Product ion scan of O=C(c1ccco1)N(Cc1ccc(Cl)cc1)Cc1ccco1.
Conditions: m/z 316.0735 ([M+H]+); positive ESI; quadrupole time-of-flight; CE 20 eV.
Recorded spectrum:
strong (>30%): 81.0340 [C5H5O+] 125.0157 [C7H6Cl+] 248.0482 [C13H11ClNO2+]
medium (5-30%): 95.0135 [C5H3O2+]
weak (<5%): 316.0735 [C17H15ClNO3+]
CCS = 169.7
